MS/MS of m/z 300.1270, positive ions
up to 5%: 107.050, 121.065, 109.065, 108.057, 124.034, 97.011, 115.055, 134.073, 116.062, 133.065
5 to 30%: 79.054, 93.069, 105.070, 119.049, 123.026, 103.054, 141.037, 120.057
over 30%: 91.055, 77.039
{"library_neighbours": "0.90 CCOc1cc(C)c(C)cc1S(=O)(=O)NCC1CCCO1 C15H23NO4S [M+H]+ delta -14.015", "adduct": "[M+H]+", "neutral_mass": "299.1191", "formula": "C14H21NO4S", "fragments": "119.049 C8H7O+, 105.070 C8H9+, 93.069 C7H9+, 91.055 C7H7+, 77.039 C6H5+", "rdbe": "5", "groups": "sulfonamide; benzene ring; morpholine", "smiles": "C(C)Oc1cc(C)c(C)cc1S(=O)(=O)N1CCOCC1", "instrument": "Bruker timsTOF Pro 2", "collision_energy": "60 eV", "ccs": "163.2"}
